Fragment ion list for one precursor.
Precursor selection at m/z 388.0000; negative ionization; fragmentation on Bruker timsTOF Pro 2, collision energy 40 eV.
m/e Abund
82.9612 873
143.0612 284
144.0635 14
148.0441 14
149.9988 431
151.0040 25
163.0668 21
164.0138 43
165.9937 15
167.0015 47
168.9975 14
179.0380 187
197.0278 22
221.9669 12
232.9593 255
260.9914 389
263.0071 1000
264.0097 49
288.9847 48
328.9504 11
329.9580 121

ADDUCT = [M-H]-
FORMULA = C14H13ClFN3O3S2
SMILES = O=C(Cc1cscn1)Nc1cc(S(=O)(=O)NC2CC2)c(Cl)cc1F
